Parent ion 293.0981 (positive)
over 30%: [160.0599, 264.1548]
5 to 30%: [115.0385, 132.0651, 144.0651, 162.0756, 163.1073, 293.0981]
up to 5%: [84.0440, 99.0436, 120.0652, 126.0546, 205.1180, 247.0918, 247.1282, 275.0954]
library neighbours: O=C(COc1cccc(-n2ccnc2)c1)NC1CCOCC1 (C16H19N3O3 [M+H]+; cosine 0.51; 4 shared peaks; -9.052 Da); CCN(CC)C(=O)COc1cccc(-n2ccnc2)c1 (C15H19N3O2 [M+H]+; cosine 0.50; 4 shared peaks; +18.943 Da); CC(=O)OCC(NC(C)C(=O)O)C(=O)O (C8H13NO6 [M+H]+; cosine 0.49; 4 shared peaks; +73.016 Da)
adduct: [M+H]+
formula: C10H16N2O8
fragments: 162.0756 C6H12NO4+, 160.0599 C6H10NO4+, 144.0651 C6H10NO3+
class: Tetracarboxylic acids and derivatives
groups: carboxylic acid; tertiary amine
smiles: O=C(O)CN(CCN(CC(=O)O)CC(=O)O)CC(=O)O
name: EDTA
reported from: Perilla frutescens, Microcystis aeruginosa
instrument: Orbitrap ID-X
collision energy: NCE 15
